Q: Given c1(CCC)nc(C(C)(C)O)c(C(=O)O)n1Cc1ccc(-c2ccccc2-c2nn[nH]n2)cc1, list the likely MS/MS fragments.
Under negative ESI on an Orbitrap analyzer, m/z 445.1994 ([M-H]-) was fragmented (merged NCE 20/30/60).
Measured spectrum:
# dominant (above 30% of base peak)
149.108 [C9H13N2-], 167.118 [C9H15N2O-], 401.209 [C23H25N6O-]
# intermediate (5-30%)
109.077 [C6H9N2-], 120.069 [C7H8N2-], 315.161, 373.202, 445.198 [C24H25N6O3-]
# minor (below 5%)
80.038, 151.087 [C8H11N2O-], 165.070 [C13H9-], 178.078, 190.066, 287.155, 343.167 [C20H19N6-], 383.198 [C23H23N6-]
